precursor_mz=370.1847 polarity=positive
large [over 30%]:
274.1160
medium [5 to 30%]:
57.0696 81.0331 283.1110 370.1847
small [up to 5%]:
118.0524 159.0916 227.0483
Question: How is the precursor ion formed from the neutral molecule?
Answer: [M+Na]+
Question: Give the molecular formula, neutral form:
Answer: C17H25N5O3
Question: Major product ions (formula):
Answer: 274.1160 C12H17N3NaO3+; 118.0524 C7H6N2+; 81.0331 C5H5O+; 57.0696 C4H9+
Question: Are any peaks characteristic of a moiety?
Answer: 57.0696 = butyl cation
Question: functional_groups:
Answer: amide; piperidine; pyrazole
Question: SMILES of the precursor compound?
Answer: n1c(C)cc(C)n1CCC(=O)N1CCCC(OCc2nc(C)no2)C1
Question: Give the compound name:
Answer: 3-(3,5-DIMETHYL-1H-PYRAZOL-1-YL)-1-{3-[(3-METHYL-1,2,4-OXADIAZOL-5-YL)METHOXY]PIPERIDIN-1-YL}PROPAN-1-ONE
Question: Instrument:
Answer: Orbitrap ID-X, MSn scans merged into one pseudo-MS2
Question: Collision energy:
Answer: merged NCE 20/30/40/60
